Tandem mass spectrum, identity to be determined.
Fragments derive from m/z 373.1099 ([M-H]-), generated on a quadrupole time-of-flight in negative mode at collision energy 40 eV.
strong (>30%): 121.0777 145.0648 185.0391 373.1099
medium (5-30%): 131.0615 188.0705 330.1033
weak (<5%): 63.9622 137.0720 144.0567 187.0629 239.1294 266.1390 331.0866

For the [M-H]- case the neutral comes to 373.1099 + 1.0073 = 374.1172 Da.
Taking C16H18N6O3S from the 126 candidates at 10 ppm (+2.9 ppm error, RDBE 11).
Assign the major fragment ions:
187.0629 C9H7N4O-, loss of C7H10N2O2S
185.0391 C7H9N2O2S-, loss of C9H8N4O
121.0777 C7H9N2-, loss of C9H8N4O3S
Annotated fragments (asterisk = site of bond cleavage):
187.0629 *Nc1cccc(-n2cn[nH]c2=O)c1C
185.0391 *S(=O)(=O)c1cn2c(n1)CCCC2
121.0777 *c1cn2c(n1)CCCC2
In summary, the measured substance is C1CCCc2nc(S(=O)(=O)Nc3cccc(-n4cn[nH]c4=O)c3C)cn21, of composition C16H18N6O3S.
